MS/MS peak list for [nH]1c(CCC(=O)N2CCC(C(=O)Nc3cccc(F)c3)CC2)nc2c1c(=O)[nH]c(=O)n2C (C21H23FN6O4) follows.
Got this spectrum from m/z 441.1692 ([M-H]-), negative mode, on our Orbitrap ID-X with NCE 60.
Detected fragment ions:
41.998: 5 / 110.041: 76 / 148.052: 13 / 165.042: 4 / 176.047: 33 / 177.042: 6 / 178.050: 10 / 191.058: 97 / 219.053: 100 / 221.110: 59 / 261.137: 7 / 304.142: 4
